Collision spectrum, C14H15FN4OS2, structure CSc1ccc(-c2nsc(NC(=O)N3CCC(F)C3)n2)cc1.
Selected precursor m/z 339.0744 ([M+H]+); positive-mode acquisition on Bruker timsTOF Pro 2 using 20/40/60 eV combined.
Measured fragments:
73.045	5	C4H6F+
90.072	16	C4H9FN+
96.045	8	C5H6NO+
116.051	30	C5H7FNO+
135.014	4
149.030	33
166.987	4
182.010	14
190.045	4
250.011	57	C10H8N3OS2+
252.008	7
339.076	100	C14H16FN4OS2+
Ion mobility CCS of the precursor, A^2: 180.6
